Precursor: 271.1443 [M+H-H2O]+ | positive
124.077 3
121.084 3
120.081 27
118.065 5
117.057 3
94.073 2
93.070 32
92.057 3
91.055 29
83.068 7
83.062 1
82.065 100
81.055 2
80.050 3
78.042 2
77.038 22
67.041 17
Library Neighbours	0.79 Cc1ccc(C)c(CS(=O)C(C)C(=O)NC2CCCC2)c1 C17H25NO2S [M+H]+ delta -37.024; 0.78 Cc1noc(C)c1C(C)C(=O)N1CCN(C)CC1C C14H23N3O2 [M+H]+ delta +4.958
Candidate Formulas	C16H20N2O3 (+0.7 ppm), C13H24ClF3O (+2.8 ppm), C14H19F3N2O (+9.2 ppm); 21 CHNOPSFCl formulas within 10 ppm
Formula	C16H20N2O3
Fragments	120.081 C8H10N+; 93.070 C7H9+; 91.055 C7H7+; 82.065 C5H8N+; 77.038 C6H5+
Diagnostic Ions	91.055 = benzyl/tropylium; 77.038 = phenyl
Smiles	Cc1noc(C)c1C(C)C(=O)NCc1ccccc1CO
Instrument	Bruker timsTOF Pro 2
Collision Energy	60 eV
Ccs	162.7
